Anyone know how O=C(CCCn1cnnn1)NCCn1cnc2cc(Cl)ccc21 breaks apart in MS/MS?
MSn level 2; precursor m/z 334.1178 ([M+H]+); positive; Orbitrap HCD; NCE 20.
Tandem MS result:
84.0807 3 C5H10N+
86.0598 3 C4H8NO+
112.0755 71 C6H10NO+
137.0707 7
139.0863 3
153.0212 17 C7H6ClN2+
154.0973 100
182.1036 10 C7H12N5O+
264.0899 12 C13H15ClN3O+
306.1115 43
334.1175 42 C14H17ClN7O+
